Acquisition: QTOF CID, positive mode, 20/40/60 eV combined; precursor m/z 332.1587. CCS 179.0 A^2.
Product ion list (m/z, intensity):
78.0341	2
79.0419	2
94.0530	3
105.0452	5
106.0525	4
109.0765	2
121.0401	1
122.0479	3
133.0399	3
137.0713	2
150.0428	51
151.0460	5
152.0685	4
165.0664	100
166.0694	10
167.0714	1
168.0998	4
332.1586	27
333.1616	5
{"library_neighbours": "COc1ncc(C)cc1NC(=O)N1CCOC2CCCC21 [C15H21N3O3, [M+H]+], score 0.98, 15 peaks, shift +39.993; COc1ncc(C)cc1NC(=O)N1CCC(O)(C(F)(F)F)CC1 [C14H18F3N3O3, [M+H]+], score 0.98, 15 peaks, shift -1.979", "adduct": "[M+H]+", "neutral_mass": "331.1508", "candidate_formulas": "C15H20F3N3O2 (+2.0 ppm), C13H25F3NO3P (-3.0 ppm), C13H28F2NO2PS (-9.7 ppm); 43 CHNOPSFCl formulas within 10 ppm", "formula": "C15H20F3N3O2", "fragments": "165.0664 C8H9N2O2+; 150.0428 C7H6N2O2+; 105.0452 C6H5N2+", "smiles": "COc1ncc(C)cc1NC(=O)N1CCC(C(F)(F)F)C1(C)C", "name": "N-(2-methoxy-5-methylpyridin-3-yl)-2,2-dimethyl-3-(trifluoromethyl)pyrrolidine-1-carboxamide"}
